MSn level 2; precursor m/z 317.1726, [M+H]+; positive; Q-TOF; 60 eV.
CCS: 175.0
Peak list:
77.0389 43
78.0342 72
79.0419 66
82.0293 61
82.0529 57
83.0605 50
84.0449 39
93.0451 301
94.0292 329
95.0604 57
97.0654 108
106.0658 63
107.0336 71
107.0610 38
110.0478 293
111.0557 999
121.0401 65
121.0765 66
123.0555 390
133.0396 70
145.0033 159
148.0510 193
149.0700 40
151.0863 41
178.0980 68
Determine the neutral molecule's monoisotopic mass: 316.1648. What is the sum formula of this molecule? C15H20N6O2. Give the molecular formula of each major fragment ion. 123.0555 C6H7N2O+; 111.0557 C5H7N2O+; 97.0654 C6H9O+; 94.0292 C5H4NO+; 93.0451 C5H5N2+. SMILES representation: CC1(C)CC1C(=O)Nc1ncccc1OCCCc1nn[nH]n1. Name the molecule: (1S)-2,2-dimethyl-N-{3-[3-(2H-1,2,3,4-tetrazol-5-yl)propoxy]pyridin-2-yl}cyclopropane-1-carboxamide.
